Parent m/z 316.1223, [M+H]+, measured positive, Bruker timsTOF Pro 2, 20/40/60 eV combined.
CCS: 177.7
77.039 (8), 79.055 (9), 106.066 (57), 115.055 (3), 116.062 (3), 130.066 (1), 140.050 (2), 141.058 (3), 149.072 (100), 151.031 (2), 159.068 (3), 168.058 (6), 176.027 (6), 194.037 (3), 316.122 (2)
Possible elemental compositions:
C17H18ClN3O (+3.8 ppm), C16H18N3O2P (+4.3 ppm), C9H22ClN5O3S (+5.8 ppm); 39 CHNOPSFCl formulas within 10 ppm
Neutral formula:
C17H18ClN3O
Which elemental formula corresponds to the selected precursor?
C17H19ClN3O+
Class-specific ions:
77.039 = phenyl
Structure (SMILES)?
C(=O)(NCc1cccc(C)n1)N1CCc2cc(Cl)ccc2C1
